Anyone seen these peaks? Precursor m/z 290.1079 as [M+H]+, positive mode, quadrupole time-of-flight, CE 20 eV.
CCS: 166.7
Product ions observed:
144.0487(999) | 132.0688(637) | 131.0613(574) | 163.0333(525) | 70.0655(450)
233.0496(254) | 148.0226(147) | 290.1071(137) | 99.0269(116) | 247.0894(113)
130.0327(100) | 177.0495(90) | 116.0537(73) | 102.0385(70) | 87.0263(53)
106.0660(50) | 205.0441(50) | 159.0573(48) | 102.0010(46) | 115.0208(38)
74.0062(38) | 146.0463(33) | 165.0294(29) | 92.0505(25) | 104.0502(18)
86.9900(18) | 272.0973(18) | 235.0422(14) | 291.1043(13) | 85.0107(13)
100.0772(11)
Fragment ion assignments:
233.0496 C10H9N4OS+; 144.0487 C6H10NOS+; 130.0327 C5H8NOS+; 116.0537 C5H10NS+; 70.0655 C4H8N+
So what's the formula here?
C13H15N5OS
Structural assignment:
C=CCNC(=O)CSCc1nnnn1-c1ccccc1
